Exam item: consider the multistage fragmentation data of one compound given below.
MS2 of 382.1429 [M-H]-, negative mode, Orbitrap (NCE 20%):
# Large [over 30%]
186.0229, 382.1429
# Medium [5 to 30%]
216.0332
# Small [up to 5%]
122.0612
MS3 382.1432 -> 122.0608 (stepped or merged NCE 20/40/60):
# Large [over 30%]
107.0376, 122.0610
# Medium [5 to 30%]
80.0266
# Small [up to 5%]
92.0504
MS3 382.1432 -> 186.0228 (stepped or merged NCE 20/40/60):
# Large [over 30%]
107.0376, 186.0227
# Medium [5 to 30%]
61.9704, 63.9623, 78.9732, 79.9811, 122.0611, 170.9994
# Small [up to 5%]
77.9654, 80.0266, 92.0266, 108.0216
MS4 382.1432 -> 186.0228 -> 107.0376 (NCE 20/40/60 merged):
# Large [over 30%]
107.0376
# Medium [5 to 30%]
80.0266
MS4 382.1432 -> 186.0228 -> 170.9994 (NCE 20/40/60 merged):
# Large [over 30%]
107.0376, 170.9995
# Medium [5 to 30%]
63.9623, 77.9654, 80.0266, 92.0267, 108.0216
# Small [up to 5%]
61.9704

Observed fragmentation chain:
C17H24N3O5S- -(C10H16N2O4S)-> C7H8NO-
C17H24N3O5S- -(C10H16N2O2)-> C7H8NO3S- -(CH3O2S)-> C6H5NO-
C17H24N3O5S- -(C10H16N2O2)-> C7H8NO3S- -(CH3)-> C6H5NO3S-
formula	C17H25N3O5S
smiles	C=CCN1CCCC1CNC(=O)c1cc(S(N)(=O)=O)cc(OC)c1OC
name	Veralipride
